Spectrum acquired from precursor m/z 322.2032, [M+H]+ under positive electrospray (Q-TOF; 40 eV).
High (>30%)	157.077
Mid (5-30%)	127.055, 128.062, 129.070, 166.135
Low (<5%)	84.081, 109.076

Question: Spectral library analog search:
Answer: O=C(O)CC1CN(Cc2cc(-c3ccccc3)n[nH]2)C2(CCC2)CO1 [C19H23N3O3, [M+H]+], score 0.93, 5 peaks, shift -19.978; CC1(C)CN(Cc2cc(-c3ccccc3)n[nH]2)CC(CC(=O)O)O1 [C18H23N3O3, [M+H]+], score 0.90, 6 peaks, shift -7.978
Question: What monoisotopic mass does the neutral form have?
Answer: 321.1953
Question: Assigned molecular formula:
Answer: C19H23N5
Question: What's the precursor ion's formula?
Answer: C19H24N5+
Question: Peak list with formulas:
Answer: 166.135 C9H16N3+; 157.077 C10H9N2+; 84.081 C5H10N+
Question: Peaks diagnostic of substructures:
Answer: 84.081 = tetrahydropyridinium (piperidine type)
Question: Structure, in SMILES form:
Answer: Cn1nccc1C1CCN(Cc2cc(-c3ccccc3)[nH]n2)CC1
Question: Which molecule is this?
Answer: 4-(1-methyl-1H-pyrazol-5-yl)-1-[(5-phenyl-1H-pyrazol-3-yl)methyl]piperidine
